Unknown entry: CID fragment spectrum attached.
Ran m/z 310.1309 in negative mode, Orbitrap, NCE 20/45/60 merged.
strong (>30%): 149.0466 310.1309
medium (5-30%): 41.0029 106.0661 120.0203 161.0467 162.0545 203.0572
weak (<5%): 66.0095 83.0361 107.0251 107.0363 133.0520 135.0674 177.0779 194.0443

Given [M-H]-, one obtains M = 310.1309 + 1.0073 = 311.1382 Da.
Neutral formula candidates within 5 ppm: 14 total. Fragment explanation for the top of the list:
C16H17N5O2 -0.2 ppm, 99%
C8H19ClFN9O -1.1 ppm, 47%
C16H25NOS2 +1.3 ppm, 68%
C13H18FN5O3 -3.8 ppm, 100%
Tied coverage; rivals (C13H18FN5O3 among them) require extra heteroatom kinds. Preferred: C16H17N5O2, -0.2 ppm, RDBE 11.
Subformula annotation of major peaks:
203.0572 C9H7N4O2-, loss of C7H9N
162.0545 C7H6N4O-, loss of C9H10NO
161.0467 C7H5N4O-, loss of C9H11NO
149.0466 C6H5N4O-, loss of C10H11NO
106.0661 C7H8N-, loss of C9H8N4O2
This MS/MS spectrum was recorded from Cc1ccc(NC(=O)CCc2c(C)nc3nc[nH]n3c2=O)cc1, which has the formula C16H17N5O2.
